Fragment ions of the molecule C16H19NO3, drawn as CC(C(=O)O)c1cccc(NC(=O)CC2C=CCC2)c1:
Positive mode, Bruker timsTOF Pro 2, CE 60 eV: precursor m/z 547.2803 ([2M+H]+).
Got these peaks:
TALL [>30%] | 228.137 [C15H18NO+] 186.128 [C13H16N+] 169.102 148.078
Collision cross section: 226.8
